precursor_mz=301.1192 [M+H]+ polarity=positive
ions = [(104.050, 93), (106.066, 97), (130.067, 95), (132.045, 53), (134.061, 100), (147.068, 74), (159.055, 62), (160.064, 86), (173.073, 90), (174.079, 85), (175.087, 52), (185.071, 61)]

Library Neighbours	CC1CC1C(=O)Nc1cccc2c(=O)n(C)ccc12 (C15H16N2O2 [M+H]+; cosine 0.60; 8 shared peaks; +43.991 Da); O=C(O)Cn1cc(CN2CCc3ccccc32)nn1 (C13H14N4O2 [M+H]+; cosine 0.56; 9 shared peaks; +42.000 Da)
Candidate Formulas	C17H12N6 (-1.4 ppm), C16H16N2O4 (+3.1 ppm), C14H18F2N2OS (+3.8 ppm), C17H17FN2S (+7.6 ppm), C13H17F5O2 (-9.8 ppm); 43 CHNOPSFCl formulas within 10 ppm
Formula	C16H16N2O4
Precursor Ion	C16H17N2O4+
Smiles	COC(=O)C1CC1C(=O)Nc1cccc2c(=O)n(C)ccc12
Name	methyl 2-[(2-methyl-1-oxo-1,2-dihydroisoquinolin-5-yl)carbamoyl]cyclopropane-1-carboxylate
Instrument	Bruker timsTOF Pro 2
Collision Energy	60 eV
Ccs	176.6
